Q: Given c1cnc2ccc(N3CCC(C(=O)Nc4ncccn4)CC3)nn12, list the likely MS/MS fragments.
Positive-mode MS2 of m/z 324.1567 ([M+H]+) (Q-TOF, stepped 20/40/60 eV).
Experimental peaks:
324.157,1.00
229.109,0.75
120.056,0.40
147.067,0.37
201.114,0.15
96.056,0.08
173.083,0.06
82.066,0.03
Collision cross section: 180.9
